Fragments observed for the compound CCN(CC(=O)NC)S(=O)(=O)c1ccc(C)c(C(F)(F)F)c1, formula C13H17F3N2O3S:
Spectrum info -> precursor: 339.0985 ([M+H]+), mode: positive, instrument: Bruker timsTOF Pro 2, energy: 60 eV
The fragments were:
m/z	I(rel)
159.0425	100
109.0457	94
119.0300	18
139.0363	15
147.0360	3
187.0486	3
99.0233	3
83.0293	3
CCS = 171.9
